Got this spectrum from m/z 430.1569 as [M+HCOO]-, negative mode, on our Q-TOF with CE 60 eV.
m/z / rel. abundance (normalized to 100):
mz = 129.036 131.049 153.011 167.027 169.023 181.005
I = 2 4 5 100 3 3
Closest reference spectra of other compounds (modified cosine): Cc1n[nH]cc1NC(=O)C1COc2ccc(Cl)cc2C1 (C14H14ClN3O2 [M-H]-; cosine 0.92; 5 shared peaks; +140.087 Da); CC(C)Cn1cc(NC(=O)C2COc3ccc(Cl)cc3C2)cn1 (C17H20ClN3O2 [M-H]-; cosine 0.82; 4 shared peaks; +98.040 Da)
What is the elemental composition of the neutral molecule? C21H24ClN3O2
Precursor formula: C22H25ClN3O4-
Substructures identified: amide; benzene ring; pyridine; piperidine; aryl chloride
Putative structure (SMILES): Cc1ccc(N2CCC(NC(=O)C3COc4ccc(Cl)cc4C3)CC2)nc1
